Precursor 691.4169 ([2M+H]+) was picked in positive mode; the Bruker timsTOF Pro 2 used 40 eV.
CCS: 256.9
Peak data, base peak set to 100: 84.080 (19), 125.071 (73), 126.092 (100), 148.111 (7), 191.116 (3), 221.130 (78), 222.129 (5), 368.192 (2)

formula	C19H27N3O3
groups	amide; alcohol; piperidine
smiles	CC(=O)N1CCCCC1c1ccc(C(=O)NC2C=CC(CO)C2)n1C
